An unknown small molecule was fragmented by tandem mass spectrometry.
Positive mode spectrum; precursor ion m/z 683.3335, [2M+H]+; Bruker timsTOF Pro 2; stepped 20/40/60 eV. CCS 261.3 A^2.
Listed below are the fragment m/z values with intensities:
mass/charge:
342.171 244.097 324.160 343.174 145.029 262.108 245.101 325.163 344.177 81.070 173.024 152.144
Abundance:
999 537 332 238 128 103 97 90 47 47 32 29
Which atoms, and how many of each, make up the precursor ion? C40H47N2O8+. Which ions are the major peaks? 342.171 C20H24NO4+, 324.160 C20H22NO3+, 262.108 C14H16NO4+, 244.097 C14H14NO3+, 173.024 C10H5O3+, 145.029 C9H5O2+, 81.070 C6H9+. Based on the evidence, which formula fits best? C20H23NO4. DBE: 10. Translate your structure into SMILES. CC1(C)CN(C(=O)c2cc3ccccc3c(=O)o2)CC2(CCCC2)O1.
